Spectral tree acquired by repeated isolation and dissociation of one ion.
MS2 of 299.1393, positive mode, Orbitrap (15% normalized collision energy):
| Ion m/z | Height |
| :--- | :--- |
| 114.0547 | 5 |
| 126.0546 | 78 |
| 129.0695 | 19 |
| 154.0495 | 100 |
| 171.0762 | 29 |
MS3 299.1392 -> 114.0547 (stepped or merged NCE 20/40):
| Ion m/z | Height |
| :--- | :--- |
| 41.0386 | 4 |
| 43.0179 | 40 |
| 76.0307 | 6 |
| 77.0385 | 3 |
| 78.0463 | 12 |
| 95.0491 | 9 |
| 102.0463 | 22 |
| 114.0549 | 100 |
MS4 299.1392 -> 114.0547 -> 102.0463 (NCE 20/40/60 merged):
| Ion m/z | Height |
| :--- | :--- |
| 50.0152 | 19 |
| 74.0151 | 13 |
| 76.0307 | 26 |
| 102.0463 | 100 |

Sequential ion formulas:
C17H19N2O3+ -(C12H11NO)-> C5H8NO2+
1. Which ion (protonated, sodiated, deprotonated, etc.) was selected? [M+H]+
2. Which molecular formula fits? C17H18N2O3
3. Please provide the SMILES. Cc1cc(COCC(=O)N2C3CCC2c2ccccc23)no1
4. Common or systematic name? 1-{11-azatricyclo[6.2.1.0,2,7]undeca-2,4,6-trien-11-yl}-2-[(5-methyl-1,2-oxazol-3-yl)methoxy]ethan-1-one
